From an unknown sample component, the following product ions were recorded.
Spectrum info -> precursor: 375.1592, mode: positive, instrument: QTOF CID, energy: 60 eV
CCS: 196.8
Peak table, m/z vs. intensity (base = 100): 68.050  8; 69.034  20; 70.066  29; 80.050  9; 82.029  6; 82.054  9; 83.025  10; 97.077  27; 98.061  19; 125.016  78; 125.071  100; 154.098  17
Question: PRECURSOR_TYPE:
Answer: [M+H]+
Question: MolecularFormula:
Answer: C19H23ClN4O2
Question: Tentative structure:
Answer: Cc1noc(C2CCN(C(=O)NC3CCC(c4ccc(Cl)cc4)C3)C2)n1
